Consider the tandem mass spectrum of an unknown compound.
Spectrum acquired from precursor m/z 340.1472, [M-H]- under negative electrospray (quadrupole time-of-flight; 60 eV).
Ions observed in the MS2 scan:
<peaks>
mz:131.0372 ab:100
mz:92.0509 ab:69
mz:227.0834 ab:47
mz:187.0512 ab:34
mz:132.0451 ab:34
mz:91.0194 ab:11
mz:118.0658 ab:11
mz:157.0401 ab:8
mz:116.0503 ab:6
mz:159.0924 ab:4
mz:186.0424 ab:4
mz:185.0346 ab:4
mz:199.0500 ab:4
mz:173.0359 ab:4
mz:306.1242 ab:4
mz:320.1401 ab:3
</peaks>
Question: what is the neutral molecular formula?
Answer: C19H20FN3O2
Question: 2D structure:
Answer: CC(=O)Nc1cc(C(=O)N2CCC(Nc3ccccc3)C2)ccc1F
